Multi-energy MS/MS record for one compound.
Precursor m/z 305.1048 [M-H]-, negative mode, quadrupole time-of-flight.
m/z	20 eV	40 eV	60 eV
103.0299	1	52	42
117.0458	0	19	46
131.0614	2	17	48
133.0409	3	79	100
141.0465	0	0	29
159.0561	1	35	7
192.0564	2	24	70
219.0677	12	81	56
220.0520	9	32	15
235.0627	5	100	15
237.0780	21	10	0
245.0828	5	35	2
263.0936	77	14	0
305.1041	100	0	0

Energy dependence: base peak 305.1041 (C17H13N4O2-) at low CE -> 133.0409 (C7H5N2O-) at high CE.
{"formula": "C17H14N4O2", "smiles": "CC1CC(=O)Nc2ccccc2N1C(=O)c1ccc(C#N)cn1"}
